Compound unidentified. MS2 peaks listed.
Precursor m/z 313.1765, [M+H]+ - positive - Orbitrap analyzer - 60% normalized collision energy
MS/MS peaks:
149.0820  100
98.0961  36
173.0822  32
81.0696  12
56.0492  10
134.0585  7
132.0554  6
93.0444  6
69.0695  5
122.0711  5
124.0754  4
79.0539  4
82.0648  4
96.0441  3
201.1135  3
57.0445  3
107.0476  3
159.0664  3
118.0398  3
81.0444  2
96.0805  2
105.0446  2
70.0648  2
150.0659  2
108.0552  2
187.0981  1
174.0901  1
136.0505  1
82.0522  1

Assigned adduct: [M+H]+. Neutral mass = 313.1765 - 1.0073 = 312.1692 Da.
Within 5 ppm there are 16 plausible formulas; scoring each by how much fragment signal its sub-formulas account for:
C16H28N2S2 -0.5 ppm, 33%
C16H20N6O -2.0 ppm, 99%
C15H24N2O5 +2.2 ppm, 36%
A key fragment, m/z 149.0820, matches C7H9N4+ derived from C16H20N6O and has no counterpart in C15H24N2O5.
Most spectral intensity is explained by C16H20N6O; it sits at -2.0 ppm with RDBE 10.
Explaining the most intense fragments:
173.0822 C9H9N4+, loss of C7H12N2O
149.0820 C7H9N4+, loss of C9H12N2O
134.0585 C6H6N4+, loss of C10H15N2O
132.0554 C7H6N3+, loss of C9H15N3O
98.0961 C6H12N+, loss of C10H9N5O
81.0696 C6H9+, loss of C10H12N6O
56.0492 C3H6N+, loss of C13H15N5O
Bond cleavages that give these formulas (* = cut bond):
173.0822 *CC(*)N(C)c1ncnc2[nH]ccc12
149.0820 *N(C)c1ncnc2[nH]ccc12
134.0585 *N(*)c1ncnc2[nH]ccc12
98.0961 *C1CN(*)CCC1C
Top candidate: Tofacitinib, C16H20N6O, SMILES C1CN(C(=O)CC#N)CC(N(C)c2ncnc3[nH]ccc23)C1C
Into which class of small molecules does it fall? Organoheterocyclic compounds > Piperidines > N-acylpiperidines
